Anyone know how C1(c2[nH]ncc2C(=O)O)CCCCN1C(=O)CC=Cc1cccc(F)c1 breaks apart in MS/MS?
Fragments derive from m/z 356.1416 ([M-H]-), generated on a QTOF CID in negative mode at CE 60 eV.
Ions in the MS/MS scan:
> 30 %: 150.104 [C8H12N3-]
5–30 %: 67.029 [C3H3N2-]	106.053	133.045 [C9H6F-]	135.061 [C9H8F-]	148.088 [C8H10N3-]	161.041 [C10H6FO-]	194.094 [C9H12N3O2-]
≤ 5 %: 93.045 [C5H5N2-]
Ion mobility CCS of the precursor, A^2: 186.5
